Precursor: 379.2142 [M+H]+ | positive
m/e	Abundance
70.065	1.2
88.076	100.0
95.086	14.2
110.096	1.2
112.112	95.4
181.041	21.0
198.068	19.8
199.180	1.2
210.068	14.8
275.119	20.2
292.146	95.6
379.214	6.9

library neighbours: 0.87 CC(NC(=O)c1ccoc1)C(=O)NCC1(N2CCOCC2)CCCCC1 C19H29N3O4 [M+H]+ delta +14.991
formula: C19H27FN4O3
precursor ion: C19H28FN4O3+
fragments: 292.146 C15H19FN3O2+; 275.119 C15H16FN2O2+; 210.068 C9H9FN3O2+; 198.068 C8H9FN3O2+; 181.041 C8H6FN2O2+; 112.112 C7H14N+; 95.086 C7H11+; 88.076 C4H10NO+
smiles: NC(=O)c1ccc(F)c(NC(=O)NCC2(N3CCOCC3)CCCCC2)c1
instrument: Orbitrap ID-X
collision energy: 30% (normalized)
